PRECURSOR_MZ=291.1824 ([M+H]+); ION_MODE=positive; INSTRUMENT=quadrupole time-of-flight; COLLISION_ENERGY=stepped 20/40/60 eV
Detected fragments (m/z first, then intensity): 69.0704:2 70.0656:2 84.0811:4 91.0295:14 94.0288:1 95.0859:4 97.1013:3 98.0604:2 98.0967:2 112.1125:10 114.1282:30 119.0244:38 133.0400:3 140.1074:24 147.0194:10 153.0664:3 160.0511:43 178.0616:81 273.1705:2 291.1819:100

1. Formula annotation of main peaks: 178.0616 C8H8N3O2+, 160.0511 C8H6N3O+, 147.0194 C7H3N2O2+, 140.1074 C8H14NO+, 119.0244 C6H3N2O+, 114.1282 C7H16N+, 112.1125 C7H14N+, 91.0295 C5H3N2+
2. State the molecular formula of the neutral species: C15H22N4O2
3. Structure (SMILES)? CNC(=O)c1cccc(NC(=O)N2CCCCCCC2)n1
